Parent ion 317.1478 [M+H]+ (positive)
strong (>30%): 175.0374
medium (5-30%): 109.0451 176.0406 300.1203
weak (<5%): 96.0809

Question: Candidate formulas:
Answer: C12H20F4N2O3 (-1.5 ppm), C15H19F3N2O2 (+2.1 ppm), C17H20N2O4 (-5.6 ppm), C17H26ClFS (-7.1 ppm), C15H25ClN2OS (+9.2 ppm); 43 CHNOPSFCl formulas within 10 ppm
Question: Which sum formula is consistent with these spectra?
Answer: C15H19F3N2O2
Question: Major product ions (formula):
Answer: 300.1203 C15H17F3NO2+, 175.0374 C8H6F3O+, 96.0809 C6H10N+
Question: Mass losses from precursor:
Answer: H3N (ammonia) to 300.1203
Question: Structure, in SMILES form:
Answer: NC(=O)CC1CCCN(Cc2cccc(OC(F)(F)F)c2)C1
Question: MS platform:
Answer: Bruker timsTOF Pro 2
Question: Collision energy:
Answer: 40 eV
Question: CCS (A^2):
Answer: 171.2
